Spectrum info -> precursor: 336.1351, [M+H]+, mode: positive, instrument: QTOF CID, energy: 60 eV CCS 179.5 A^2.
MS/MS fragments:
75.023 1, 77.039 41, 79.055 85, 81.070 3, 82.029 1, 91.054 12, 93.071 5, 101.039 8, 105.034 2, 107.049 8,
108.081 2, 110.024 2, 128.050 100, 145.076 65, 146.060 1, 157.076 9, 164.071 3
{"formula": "C19H17N3O3", "smiles": "O=C(CN1C(=O)C2CC=CCC2C1=O)Nc1ccc2ccccc2n1"}
